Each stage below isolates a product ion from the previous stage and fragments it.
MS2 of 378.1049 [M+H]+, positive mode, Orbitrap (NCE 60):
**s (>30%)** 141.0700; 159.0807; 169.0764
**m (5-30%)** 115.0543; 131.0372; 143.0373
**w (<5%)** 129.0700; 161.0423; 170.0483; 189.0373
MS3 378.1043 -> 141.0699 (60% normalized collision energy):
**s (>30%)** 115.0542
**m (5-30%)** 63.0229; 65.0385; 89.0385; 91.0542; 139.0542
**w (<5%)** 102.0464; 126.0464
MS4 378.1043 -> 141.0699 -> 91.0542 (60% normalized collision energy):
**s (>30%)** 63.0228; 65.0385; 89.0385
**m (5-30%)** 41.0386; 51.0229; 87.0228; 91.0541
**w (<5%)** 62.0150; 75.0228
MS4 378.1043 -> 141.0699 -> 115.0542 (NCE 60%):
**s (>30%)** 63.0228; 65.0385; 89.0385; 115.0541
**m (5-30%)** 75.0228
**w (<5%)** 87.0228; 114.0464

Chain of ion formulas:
C18H21ClN3O2S+ -(C7H12ClN3O2S)-> C11H9+ -(C4H2)-> C7H7+
C18H21ClN3O2S+ -(C7H12ClN3O2S)-> C11H9+ -(C2H2)-> C9H7+
Molecular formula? C18H20ClN3O2S. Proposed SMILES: O=S(=O)(NCCn1nc(C)c(Cl)c1C)c1ccc2cc(C)ccc2c1.
